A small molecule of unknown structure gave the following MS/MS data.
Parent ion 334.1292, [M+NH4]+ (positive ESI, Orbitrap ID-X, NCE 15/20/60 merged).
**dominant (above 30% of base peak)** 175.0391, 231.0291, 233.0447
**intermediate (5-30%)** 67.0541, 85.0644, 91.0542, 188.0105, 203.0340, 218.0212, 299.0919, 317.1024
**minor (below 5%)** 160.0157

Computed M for [M+NH4]+: 334.1292 - 18.0338 = 316.0954
Exam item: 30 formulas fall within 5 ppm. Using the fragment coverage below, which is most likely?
C8H18F2N6OS2 +0.7 ppm, 64%
C9H18ClFN4O5 +1.3 ppm, 75%
C8H18FN4O6P +1.8 ppm, 82%
C17H16O6 +2.2 ppm, 93%
C15H18F2O3S +2.9 ppm, 80%
C17H16O6 explains the most fragment signal, so it is taken as the formula (+2.2 ppm, 10 rings plus double bonds).
Given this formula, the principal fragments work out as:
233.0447 C12H9O5+, loss of C5H11NO
231.0291 C12H7O5+, loss of C5H13NO
218.0212 C11H6O5+, loss of C6H14NO
203.0340 C11H7O4+, loss of C6H13NO2
175.0391 C10H7O3+, loss of C7H13NO3
NP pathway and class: Shikimates and Phenylpropanoids; Coumarins
The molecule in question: Byakangelicol (C17H16O6), SMILES c1coc2c(OCC3OC3(C)C)c3oc(=O)ccc3c(OC)c12.
